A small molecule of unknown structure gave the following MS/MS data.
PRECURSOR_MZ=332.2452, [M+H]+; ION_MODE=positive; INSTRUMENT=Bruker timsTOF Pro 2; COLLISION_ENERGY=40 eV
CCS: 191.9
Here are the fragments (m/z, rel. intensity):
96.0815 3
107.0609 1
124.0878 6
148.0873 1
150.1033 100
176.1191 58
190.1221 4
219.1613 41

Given [M+H]+, one obtains M = 332.2452 - 1.0073 = 331.2379 Da.
Exam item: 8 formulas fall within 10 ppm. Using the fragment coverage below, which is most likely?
C15H30FN5O2 -1.3 ppm, 97%
C18H29N5O +2.2 ppm, 100%
C16H34N3O2P -2.8 ppm, 50%
best_formula=C18H29N5O ppm_error=+2.2 rdbe=7
Product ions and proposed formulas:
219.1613 C12H19N4+, loss of C6H11NO
190.1221 C12H16NO+, loss of C6H14N4
176.1191 C10H14N3+, loss of C8H16N2O
150.1033 C8H12N3+, loss of C10H18N2O
124.0878 C6H10N3+, loss of C12H20N2O
96.0815 C6H10N+, loss of C12H20N4O
The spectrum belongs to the C18H29N5O compound Cc1cnc(N2CCN(C(C)C(=O)NC3CCCC3)CC2)nc1C.
